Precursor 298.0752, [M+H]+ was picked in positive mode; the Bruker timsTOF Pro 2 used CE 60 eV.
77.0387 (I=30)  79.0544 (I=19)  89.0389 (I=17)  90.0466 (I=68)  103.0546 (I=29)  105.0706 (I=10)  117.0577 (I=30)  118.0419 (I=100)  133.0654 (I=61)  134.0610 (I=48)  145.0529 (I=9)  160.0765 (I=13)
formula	C13H15NO5S
precursor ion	C13H16NO5S+
fragments	134.0610 C8H8NO+; 117.0577 C8H7N+; 90.0466 C7H6+; 79.0544 C6H7+; 77.0387 C6H5+
diagnostic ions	77.0387 = phenyl
smiles	o1cc(CS(=O)(=O)CCO)nc1-c1ccc(OC)cc1
